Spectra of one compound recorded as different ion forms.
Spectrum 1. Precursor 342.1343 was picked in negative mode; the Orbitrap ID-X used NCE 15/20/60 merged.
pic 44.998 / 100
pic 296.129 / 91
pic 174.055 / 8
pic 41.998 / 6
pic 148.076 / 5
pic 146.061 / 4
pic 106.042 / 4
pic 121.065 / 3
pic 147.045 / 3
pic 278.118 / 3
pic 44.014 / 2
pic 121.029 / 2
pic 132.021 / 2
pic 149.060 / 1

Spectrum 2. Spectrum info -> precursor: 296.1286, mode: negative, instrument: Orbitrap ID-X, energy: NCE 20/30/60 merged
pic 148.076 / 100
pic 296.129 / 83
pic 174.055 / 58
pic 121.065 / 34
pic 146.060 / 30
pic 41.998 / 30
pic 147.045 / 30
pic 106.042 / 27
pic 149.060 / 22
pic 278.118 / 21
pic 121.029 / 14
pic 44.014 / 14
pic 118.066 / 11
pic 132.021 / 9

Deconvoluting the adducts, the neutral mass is 297.1361 from 342.1343 as [M+HCOO]-, 297.1359 from 296.1286 as [M-H]-.
Molecular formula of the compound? C18H19NO3
Fragment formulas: from the [M-H]- precursor, 174.055 C10H8NO2-, 148.076 C9H10NO-, 146.060 C9H8NO-, 121.065 C8H9O-, 41.998 CNO-
Structural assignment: COc1cccc(CC(=O)NC2c3ccccc3CC2O)c1
